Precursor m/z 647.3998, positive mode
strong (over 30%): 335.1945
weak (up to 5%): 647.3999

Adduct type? [2M+Na]+. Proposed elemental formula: C16H28N2O4. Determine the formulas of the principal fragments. 335.1945 C16H28N2NaO4+. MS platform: Bruker timsTOF Pro 2. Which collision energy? 20 eV. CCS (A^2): 264.5.
